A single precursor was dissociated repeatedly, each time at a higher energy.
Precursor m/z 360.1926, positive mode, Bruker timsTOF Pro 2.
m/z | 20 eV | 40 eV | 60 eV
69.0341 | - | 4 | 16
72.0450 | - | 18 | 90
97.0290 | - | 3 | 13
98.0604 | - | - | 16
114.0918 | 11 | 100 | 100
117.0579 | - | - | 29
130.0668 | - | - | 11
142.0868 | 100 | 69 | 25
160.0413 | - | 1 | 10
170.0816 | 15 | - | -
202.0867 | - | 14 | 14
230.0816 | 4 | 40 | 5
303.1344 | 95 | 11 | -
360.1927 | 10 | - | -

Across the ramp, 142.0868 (C7H12NO2+) is the base peak at the low end and 114.0918 (C6H12NO+) at the high end.
1. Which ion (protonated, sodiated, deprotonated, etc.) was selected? [M+H]+
2. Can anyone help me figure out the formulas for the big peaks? 303.1344 C16H19N2O4+, 230.0816 C13H12NO3+, 202.0867 C12H12NO2+, 170.0816 C8H12NO3+, 160.0413 C9H6NO2+, 142.0868 C7H12NO2+, 130.0668 C9H8N+, 117.0579 C8H7N+
3. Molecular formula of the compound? C19H25N3O4
4. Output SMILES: Cc1ccc(C(=O)NC2CC2)cc1NC(=O)C1CCC(C(=O)N(C)C)O1
5. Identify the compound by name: rac-(2R,5S)-N5-[5-(cyclopropylcarbamoyl)-2-methylphenyl]-N2,N2-dimethyloxolane-2,5-dicarboxamide
